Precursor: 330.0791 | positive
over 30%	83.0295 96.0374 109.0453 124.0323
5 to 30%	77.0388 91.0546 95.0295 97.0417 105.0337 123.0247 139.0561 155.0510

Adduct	[M+H]+
Formula	C12H15F4NO3S
Precursor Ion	C12H16F4NO3S+
Diagnostic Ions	109.0453 = fluorobenzyl; 77.0388 = phenyl
Smiles	COc1ccc(S(=O)(=O)N(C)CCC(F)(F)F)c(C)c1F
Instrument	Bruker timsTOF Pro 2
Collision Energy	60 eV
Ccs	159.9
